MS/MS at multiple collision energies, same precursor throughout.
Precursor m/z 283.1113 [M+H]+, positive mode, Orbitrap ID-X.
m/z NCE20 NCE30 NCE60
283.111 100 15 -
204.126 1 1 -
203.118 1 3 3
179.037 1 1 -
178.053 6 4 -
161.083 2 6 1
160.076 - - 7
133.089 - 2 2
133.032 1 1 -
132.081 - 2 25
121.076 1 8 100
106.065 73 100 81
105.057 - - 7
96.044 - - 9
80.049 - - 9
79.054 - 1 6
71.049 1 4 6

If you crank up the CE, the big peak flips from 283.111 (C13H19N2O3S+) to 121.076 (C7H9N2+).
1. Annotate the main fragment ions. 121.076 C7H9N2+; 106.065 C7H8N+
2. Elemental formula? C13H18N2O3S
3. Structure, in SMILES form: C1(C(=O)NC(C)c2cccnc2)(S(C)(=O)=O)CCC1
